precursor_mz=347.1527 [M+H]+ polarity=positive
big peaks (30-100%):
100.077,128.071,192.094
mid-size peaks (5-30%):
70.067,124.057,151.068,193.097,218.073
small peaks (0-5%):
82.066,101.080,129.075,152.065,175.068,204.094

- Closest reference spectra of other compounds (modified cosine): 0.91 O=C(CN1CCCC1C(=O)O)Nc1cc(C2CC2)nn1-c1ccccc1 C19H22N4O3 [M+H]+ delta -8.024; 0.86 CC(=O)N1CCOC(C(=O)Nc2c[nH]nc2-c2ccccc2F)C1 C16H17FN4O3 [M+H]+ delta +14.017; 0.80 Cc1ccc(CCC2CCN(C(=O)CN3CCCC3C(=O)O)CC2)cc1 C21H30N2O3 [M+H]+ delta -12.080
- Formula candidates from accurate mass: C14H26ClF3N2S (-0.9 ppm), C17H19FN4O3 (+3.8 ppm), C14H23FN4O3S (-6.0 ppm), C11H20FN8O2P (+6.8 ppm); 72 CHNOPSFCl formulas within 10 ppm
- Formula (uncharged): C17H19FN4O3
- Rings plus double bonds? 10
- Annotation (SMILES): Cc1cc(NC(=O)CN2CCCC2C(=O)O)n(-c2ccc(F)cc2)n1
- Identify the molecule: 1-({[1-(4-fluorophenyl)-3-methyl-1H-pyrazol-5-yl]carbamoyl}methyl)pyrrolidine-2-carboxylic acid
- Which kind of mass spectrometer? Bruker timsTOF Pro 2
- CE: 40 eV
- Collision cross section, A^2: 176.4
